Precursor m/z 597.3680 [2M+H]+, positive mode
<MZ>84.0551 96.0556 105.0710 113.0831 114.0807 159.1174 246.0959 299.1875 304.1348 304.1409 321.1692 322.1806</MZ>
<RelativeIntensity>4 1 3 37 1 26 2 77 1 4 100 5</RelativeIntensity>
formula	C17H22N4O
fragments	299.1875 C17H23N4O+, 159.1174 C12H15+, 113.0831 C4H9N4+, 105.0710 C8H9+, 84.0551 C3H6N3+
smiles	n1cn(C)c(CNC(=O)C2(c3cccc(C)c3)CCCC2)n1
name	N-[(4-methyl-4H-1,2,4-triazol-3-yl)methyl]-1-(3-methylphenyl)cyclopentane-1-carboxamide
instrument	Bruker timsTOF Pro 2
collision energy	20/40/60 eV combined
ccs	240.8
